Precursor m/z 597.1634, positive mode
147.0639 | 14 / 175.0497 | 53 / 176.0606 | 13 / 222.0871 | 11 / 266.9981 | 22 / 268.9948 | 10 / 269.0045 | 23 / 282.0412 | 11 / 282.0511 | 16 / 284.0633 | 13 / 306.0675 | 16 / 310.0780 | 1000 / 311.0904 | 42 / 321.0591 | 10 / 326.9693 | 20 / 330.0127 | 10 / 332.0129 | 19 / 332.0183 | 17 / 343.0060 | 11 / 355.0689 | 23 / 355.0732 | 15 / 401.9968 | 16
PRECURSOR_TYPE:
[2M+Na]+
What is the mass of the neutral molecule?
287.0882
Composition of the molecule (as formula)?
C12H12F3N3O2
Precursor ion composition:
C24H24F6N6NaO4+
Which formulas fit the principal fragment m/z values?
175.0497 C9H7N2O2+
Molecular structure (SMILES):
Cc1ccn(CC(=O)N(C)CC(F)(F)F)c(=O)c1C#N
Which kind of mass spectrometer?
Bruker timsTOF Pro 2
CE:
40 eV
CCS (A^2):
219.2
